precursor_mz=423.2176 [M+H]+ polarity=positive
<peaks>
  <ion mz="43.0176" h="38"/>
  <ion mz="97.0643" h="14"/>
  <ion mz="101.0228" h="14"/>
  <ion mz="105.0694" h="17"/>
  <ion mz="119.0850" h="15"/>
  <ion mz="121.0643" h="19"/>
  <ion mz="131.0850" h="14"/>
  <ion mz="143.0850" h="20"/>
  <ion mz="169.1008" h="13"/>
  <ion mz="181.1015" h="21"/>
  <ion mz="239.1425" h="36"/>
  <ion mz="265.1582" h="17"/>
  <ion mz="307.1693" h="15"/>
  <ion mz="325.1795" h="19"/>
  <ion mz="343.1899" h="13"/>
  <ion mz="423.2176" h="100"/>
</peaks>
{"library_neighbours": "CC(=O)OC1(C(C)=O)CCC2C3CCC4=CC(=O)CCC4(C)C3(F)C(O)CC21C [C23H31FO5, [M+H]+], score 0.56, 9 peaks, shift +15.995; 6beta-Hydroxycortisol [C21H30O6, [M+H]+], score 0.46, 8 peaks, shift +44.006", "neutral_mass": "422.2105", "candidate_formulas": "C23H31FO6 (-0.3 ppm), C26H30O5 (+2.4 ppm), C12H24F6N10 (+3.2 ppm); 53 CHNOPSFCl formulas within 5 ppm", "formula": "C23H31FO6", "fragments": "239.1425 C17H19O+, 143.0850 C11H11+, 43.0176 C2H3O+", "name": "Fludrocortisone acetate", "smiles": "CC(=O)OCC(=O)C1(O)CCC2C3CCC4=CC(=O)CCC4(C)C3(F)C(O)CC21C", "instrument": "Orbitrap ID-X", "collision_energy": "stepped or merged NCE 20/30/60"}
